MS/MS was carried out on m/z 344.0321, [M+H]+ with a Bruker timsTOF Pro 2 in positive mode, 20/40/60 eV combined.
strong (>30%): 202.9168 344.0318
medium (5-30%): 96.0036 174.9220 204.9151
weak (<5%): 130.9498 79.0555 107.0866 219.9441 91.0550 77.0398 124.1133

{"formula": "C14H18BrNO2S", "precursor_ion": "C14H19BrNO2S+", "fragments": "202.9168 C6H4BrOS+, 174.9220 C5H4BrS+, 96.0036 C5H4S+", "smiles": "Cc1cc(C(=O)N2CCC3(CO)CCCC23)c(Br)s1"}
